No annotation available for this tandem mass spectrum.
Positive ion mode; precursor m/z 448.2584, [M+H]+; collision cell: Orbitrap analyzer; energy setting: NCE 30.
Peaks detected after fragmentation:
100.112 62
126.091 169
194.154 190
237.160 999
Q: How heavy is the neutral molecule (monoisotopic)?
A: 447.2522
Q: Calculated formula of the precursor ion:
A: C27H34N3O3+
Q: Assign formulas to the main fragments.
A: 237.160 C13H21N2O2+; 194.154 C12H20NO+; 126.091 C7H12NO+; 100.112 C6H14N+
Q: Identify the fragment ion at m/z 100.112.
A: C6H14N+
Q: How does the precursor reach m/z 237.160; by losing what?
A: C14H13NO
Q: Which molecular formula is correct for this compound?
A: C27H33N3O3
Q: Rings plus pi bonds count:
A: 13
Q: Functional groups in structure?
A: amide; urea; benzene ring; piperidine
Q: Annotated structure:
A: CC1CCN(C(=O)C2CCN(C(=O)Nc3cccc(-c4ccc5c(c4)CCO5)c3)CC2)CC1
